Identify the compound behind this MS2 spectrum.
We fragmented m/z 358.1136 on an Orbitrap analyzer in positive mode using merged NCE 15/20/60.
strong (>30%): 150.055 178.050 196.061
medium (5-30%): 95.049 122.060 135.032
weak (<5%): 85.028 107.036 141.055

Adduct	[M+H]+
Fragments	196.061 C9H10NO4+; 178.050 C9H8NO3+; 150.055 C8H8NO2+; 135.032 C7H5NO2+; 122.060 C7H8NO+; 95.049 C6H7O+
Neutral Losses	C6H10O5 (an anhydrohexose) to 196.061; C6H12O6 (a hexose) to 178.050
Formula	C15H19NO9
Rdbe	7
Name	(2S,3R,4S,5S,6R)-2-[[(2R)-3-hydroxy-7-methoxy-2H-1,4-benzoxazin-2-yl]oxy]-6-(hydroxymethyl)oxane-3,4,5-triol
Smiles	COc1ccc2c(c1)OC(OC1OC(CO)C(O)C(O)C1O)C(=O)N2
Reported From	Zea mays
